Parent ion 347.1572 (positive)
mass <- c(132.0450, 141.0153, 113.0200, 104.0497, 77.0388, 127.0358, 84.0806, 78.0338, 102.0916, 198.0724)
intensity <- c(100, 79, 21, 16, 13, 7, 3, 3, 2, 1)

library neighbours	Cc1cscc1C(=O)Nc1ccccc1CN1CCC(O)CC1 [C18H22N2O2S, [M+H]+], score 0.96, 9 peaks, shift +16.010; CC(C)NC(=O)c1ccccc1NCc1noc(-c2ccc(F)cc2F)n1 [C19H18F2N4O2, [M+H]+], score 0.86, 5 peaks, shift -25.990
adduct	[M+H]+
neutral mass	346.1493
candidate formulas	C21H24ClFO (-0.1 ppm), C13H28ClFN2O3S (+1.7 ppm), C19H20F2N2O2 (+1.8 ppm); 67 CHNOPSFCl formulas within 10 ppm
formula	C19H20F2N2O2
fragments	141.0153 C7H3F2O+; 132.0450 C8H6NO+; 113.0200 C6H3F2+; 104.0497 C7H6N+; 77.0388 C6H5+
groups	amide; alcohol; tertiary amine; benzene ring; piperidine; aryl fluoride
smiles	O=C(Nc1ccccc1CN1CCC(O)CC1)c1cc(F)ccc1F
instrument	Bruker timsTOF Pro 2
collision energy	60 eV
ccs	178.6
